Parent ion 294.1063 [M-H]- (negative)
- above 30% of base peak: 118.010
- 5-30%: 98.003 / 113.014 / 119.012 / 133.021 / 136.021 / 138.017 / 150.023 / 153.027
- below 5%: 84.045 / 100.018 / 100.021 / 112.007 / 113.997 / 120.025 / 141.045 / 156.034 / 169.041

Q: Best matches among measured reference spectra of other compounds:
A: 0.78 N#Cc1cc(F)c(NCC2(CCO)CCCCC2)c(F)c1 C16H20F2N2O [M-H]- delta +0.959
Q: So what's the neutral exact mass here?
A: 295.1132
Q: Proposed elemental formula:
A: C14H15F2N3O2
Q: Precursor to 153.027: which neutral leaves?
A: C7H11NO2
Q: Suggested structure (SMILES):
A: N#Cc1cc(F)c(NCC(O)CN2CCCC2=O)c(F)c1
Q: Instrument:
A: Bruker timsTOF Pro 2
Q: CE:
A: 60 eV
Q: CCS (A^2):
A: 166.0
